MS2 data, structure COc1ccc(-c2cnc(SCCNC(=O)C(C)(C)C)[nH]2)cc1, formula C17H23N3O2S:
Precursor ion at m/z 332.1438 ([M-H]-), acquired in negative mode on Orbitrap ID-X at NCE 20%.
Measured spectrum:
(190.019, 0.042) C9H6N2OS-;(205.042, 0.758);(231.058, 0.054) C12H11N2OS-;(317.118, 0.083) C16H19N3O2S-;(332.141, 1.000) C17H22N3O2S-
